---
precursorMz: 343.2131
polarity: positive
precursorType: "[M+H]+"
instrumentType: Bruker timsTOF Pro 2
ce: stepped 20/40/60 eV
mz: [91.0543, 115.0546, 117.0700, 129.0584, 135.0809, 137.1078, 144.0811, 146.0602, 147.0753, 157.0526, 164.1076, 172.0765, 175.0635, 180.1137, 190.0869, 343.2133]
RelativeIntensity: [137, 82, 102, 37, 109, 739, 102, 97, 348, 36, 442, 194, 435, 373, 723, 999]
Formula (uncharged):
C19H26N4O2
Can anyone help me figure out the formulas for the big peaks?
190.0869 C11H12NO2+; 180.1137 C9H14N3O+; 172.0765 C11H10NO+; 164.1076 C10H14NO+; 144.0811 C10H10N+; 137.1078 C8H13N2+; 135.0809 C9H11O+; 91.0543 C7H7+
Diagnostic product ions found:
91.0543 = benzyl/tropylium
Structure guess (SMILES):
COc1cccc2c1CCN(C(=O)NCCc1c(C)nn(C)c1C)C2
